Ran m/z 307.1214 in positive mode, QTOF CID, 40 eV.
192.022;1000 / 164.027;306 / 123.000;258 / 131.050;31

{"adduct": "[M+H]+", "candidate_formulas": "C7H21ClFN6O2P (+1.7 ppm), C16H19ClN2O2 (+2.0 ppm), C13H23Cl2F3 (+4.0 ppm), C13H23ClN2O2S (-9.0 ppm); 44 CHNOPSFCl formulas within 10 ppm", "formula": "C16H19ClN2O2", "precursor_ion": "C16H20ClN2O2+", "fragments": "192.022 C10H7ClNO+; 164.027 C9H7ClN+", "rdbe": "8", "groups": "amide, alcohol, benzene ring, indole, aryl chloride", "smiles": "Cn1c(C(=O)NCC2CCCC2O)c(Cl)c2ccccc21"}
